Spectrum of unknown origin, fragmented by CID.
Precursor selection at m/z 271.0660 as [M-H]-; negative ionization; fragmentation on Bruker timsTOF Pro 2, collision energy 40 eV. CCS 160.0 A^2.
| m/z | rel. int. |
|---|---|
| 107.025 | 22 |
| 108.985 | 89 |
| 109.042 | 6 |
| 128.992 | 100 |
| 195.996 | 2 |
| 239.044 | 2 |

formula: C12H14ClFN2O2
smiles: C1(NC(=O)c2ccc(Cl)c(F)c2)CNCC1OC
